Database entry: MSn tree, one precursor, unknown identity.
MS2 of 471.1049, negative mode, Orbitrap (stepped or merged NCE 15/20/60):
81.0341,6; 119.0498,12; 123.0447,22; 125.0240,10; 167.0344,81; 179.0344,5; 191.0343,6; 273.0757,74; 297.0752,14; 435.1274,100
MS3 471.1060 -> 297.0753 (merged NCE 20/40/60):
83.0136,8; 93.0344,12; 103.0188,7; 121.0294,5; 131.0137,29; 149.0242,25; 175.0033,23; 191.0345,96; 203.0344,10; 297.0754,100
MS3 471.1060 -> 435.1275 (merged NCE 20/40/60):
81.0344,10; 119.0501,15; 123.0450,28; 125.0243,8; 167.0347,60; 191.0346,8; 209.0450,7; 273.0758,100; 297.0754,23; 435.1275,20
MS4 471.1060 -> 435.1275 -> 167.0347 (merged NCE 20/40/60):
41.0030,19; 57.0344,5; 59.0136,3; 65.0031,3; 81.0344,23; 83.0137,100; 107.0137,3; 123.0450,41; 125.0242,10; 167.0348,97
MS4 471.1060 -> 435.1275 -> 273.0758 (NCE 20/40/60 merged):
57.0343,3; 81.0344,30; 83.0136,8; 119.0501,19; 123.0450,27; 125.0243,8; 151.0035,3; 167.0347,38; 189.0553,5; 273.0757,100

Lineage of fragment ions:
C21H24ClO10- -(ClH)-> C21H23O10- -(C13H16O6)-> C8H7O4-
C21H24ClO10- -(ClH)-> C21H23O10- -(C6H10O5)-> C15H13O5-
1. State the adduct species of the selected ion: [M+Cl]-
2. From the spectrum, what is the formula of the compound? C21H24O10
3. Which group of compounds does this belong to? Flavonoids / Flavonoid glycosides
4. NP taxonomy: Shikimates and Phenylpropanoids > Flavonoids
5. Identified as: Trilobatin
6. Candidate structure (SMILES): O=C(CCc1ccc(O)cc1)c1c(O)cc(OC2OC(CO)C(O)C(O)C2O)cc1O
7. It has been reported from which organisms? Lithocarpus polystachyus, Lithocarpus litseifolius, Lithocarpus pachyphyllus, among others
